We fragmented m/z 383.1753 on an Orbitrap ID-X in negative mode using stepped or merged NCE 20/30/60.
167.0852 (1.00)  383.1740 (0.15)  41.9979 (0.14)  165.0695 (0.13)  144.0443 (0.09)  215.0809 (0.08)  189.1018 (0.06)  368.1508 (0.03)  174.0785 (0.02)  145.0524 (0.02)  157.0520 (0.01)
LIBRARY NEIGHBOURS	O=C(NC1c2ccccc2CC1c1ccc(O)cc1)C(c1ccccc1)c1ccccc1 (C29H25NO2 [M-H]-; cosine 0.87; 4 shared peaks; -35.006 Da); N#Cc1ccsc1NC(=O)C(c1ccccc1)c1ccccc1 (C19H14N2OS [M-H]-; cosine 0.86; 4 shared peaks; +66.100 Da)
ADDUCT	[M-H]-
NEUTRAL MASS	384.1838
FORMULA	C25H24N2O2
FRAGMENTS	215.0809 C12H11N2O2-; 189.1018 C11H13N2O-; 167.0852 C13H11-; 165.0695 C13H9-; 144.0443 C9H6NO-; 41.9979 CNO-
RDBE	15
CLASS	Benzenoids > Benzene and substituted derivatives > Diphenylmethanes
SMILES	COc1ccc2[nH]cc(CCNC(=O)C(c3ccccc3)c3ccccc3)c2c1
NAME	N-[2-(5-methoxy-1H-indol-3-yl)ethyl]-2,2-diphenylacetamide
